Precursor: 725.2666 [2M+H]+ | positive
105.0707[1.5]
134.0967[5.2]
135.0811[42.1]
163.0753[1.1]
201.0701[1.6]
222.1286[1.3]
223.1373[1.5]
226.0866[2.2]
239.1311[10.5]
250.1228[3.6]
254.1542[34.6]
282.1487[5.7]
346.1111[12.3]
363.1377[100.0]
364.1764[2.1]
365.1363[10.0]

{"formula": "C18H22N2O4S", "fragments": "346.1111 C18H20NO4S+; 282.1487 C18H20NO2+; 254.1542 C17H20NO+; 135.0811 C9H11O+; 134.0967 C9H12N+", "smiles": "COc1ccc(C)cc1CC(=O)Nc1cc(S(N)(=O)=O)cc(C)c1C", "name": "N-(2,3-dimethyl-5-sulfamoylphenyl)-2-(2-methoxy-5-methylphenyl)acetamide", "instrument": "Bruker timsTOF Pro 2", "collision_energy": "stepped 20/40/60 eV", "ccs": "260.5"}
